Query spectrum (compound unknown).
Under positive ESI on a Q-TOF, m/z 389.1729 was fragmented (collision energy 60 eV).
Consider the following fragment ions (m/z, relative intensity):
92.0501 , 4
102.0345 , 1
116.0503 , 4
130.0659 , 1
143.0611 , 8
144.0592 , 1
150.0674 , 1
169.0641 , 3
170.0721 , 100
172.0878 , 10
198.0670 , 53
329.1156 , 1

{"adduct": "[M+H]+", "formula": "C21H20N6O2", "rdbe": "15", "groups": "amide; aniline nitrogen; benzene ring; furan; pyrazole; pyrimidine", "smiles": "CC(C)n1nc(-c2ccco2)cc1NC(=O)c1ccc(Nc2ncccn2)cc1", "name": "N-[3-(furan-2-yl)-1-(propan-2-yl)-1H-pyrazol-5-yl]-4-[(pyrimidin-2-yl)amino]benzamide"}
